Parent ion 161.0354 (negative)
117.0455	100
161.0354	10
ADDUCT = [M-H]-
CANDIDATE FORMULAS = C8H6N2O2 (-1.5 ppm)
FORMULA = C8H6N2O2
FRAGMENTS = 117.0455 C7H5N2-
SMILES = O=C(O)c1c[nH]c2cccnc12
INSTRUMENT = Orbitrap ID-X
COLLISION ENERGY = NCE 30%
